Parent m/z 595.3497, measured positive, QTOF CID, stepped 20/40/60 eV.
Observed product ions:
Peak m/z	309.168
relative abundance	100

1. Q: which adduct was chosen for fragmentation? [2M+Na]+
2. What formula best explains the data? C16H22N4O
3. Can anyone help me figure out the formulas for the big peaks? 309.168 C16H22N4NaO+
4. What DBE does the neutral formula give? 8
